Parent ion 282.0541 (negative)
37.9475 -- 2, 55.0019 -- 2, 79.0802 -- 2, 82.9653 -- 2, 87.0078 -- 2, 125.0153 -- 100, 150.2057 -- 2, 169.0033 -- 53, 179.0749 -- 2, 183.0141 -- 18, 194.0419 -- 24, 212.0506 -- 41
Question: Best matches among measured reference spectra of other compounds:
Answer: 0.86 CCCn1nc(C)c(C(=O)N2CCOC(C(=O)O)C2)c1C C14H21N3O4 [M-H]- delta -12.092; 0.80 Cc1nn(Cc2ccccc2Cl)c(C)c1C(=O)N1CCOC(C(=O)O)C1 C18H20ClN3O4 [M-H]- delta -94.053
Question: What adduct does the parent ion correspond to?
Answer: [M-H]-
Question: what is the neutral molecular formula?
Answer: C13H14ClNO4
Question: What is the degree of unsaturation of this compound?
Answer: 7
Question: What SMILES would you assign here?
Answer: Cc1cc(C(=O)N2CCOC(C(=O)O)C2)ccc1Cl
Question: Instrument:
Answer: Bruker timsTOF Pro 2
Question: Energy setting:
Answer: 40 eV
Question: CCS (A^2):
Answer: 163.0
